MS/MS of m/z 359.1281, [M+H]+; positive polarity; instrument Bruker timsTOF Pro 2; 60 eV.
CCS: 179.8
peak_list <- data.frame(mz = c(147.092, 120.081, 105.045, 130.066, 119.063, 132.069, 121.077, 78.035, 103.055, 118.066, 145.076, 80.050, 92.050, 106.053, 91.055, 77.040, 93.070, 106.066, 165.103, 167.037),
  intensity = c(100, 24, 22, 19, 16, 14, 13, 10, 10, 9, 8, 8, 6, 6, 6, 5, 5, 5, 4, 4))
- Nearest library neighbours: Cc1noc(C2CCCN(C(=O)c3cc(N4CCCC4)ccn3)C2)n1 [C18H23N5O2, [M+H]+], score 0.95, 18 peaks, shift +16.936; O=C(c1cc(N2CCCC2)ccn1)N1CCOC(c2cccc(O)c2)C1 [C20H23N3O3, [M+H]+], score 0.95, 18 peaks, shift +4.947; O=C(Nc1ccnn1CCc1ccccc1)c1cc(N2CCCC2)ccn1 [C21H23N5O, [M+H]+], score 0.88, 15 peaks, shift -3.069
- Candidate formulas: C18H19ClN4O2 (+3.3 ppm), C11H16ClFN10O (+7.6 ppm), C12H24Cl2N4O4 (+9.4 ppm); 94 CHNOPSFCl formulas within 10 ppm
- Provide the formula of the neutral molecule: C18H19ClN4O2
- What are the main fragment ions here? 147.092 C9H11N2+; 132.069 C8H8N2+; 130.066 C9H8N+; 105.045 C6H5N2+; 78.035 C5H4N+
- From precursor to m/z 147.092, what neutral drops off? C9H9ClN2O2
- Notable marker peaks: 77.040 = phenyl
- Enter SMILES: CC(=O)Nc1ccc(NC(=O)c2cc(N3CCCC3)ccn2)cc1Cl
